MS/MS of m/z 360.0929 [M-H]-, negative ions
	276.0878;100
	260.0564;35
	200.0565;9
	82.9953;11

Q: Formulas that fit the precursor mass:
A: C19H15N5OS (+1.2 ppm), C14H19NO10 (-2.0 ppm), C9H19ClF2N7O2P (+2.0 ppm), C11H25ClN3O4PS (+2.7 ppm); 49 CHNOPSFCl formulas within 5 ppm
Q: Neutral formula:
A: C19H15N5OS
Q: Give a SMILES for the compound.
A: Cc1nn(-c2ccccc2)c2nc3c(cc12)C(=O)NC(c1cccs1)N3
Q: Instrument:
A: Orbitrap ID-X
Q: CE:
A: NCE 60
